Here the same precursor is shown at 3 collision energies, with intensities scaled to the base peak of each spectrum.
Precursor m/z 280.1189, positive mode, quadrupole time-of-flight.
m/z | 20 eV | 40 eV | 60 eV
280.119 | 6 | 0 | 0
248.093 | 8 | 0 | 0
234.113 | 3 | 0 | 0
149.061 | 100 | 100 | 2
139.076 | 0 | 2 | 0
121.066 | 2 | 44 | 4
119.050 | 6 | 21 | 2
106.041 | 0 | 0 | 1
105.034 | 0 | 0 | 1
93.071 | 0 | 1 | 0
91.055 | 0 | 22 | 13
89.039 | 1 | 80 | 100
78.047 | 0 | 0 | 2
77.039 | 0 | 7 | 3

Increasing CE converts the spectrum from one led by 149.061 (C9H9O2+) to one led by 89.039 (C7H5+).
adduct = [M+H]+
fragments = 149.061 C9H9O2+; 121.066 C8H9O+; 119.050 C8H7O+; 91.055 C7H7+; 89.039 C7H5+
formula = C14H17NO5
smiles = COCc1cccc(C(=O)N2CCOC(C(=O)O)C2)c1
